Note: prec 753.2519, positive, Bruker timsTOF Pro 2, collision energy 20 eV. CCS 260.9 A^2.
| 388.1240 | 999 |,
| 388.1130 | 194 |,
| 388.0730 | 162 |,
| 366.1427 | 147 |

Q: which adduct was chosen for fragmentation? [2M+Na]+. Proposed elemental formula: C19H19N5OS.
